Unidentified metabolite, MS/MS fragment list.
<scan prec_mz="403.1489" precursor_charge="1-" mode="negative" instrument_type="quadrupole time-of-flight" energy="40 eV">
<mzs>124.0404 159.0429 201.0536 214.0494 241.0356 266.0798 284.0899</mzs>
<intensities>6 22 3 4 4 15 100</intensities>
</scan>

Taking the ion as [M+HCOO]-, the neutral mass is 403.1489 - 44.9982 = 358.1507 Da.
formula_candidates=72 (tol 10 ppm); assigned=C17H21F3N2O3; error=+0.8 ppm; rdbe=7
Formulas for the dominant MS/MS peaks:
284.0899 C14H13F3NO2-, loss of C4H9NO3
266.0798 C14H11F3NO-, loss of C4H11NO4
214.0494 C10H7F3NO-, loss of C8H15NO4
201.0536 C10H8F3O-, loss of C8H14N2O4
159.0429 C8H6F3-, loss of C10H16N2O5
124.0404 C6H6NO2-, loss of C12H16F3NO3
Explained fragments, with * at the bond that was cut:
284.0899 *C1(O)CCCN(C(=O)c2ccc(C(F)(F)F)cc2C)C1
266.0798 *C1(*)CCCN(C(=O)c2ccc(C(F)(F)F)cc2C)C1
159.0429 *c1ccc(C(F)(F)F)cc1C
124.0404 *C(=O)N1CCCC(*)(O)C1
Confirmed: CNC(=O)CC1(O)CCCN(C(=O)c2ccc(C(F)(F)F)cc2C)C1 (C17H21F3N2O3).
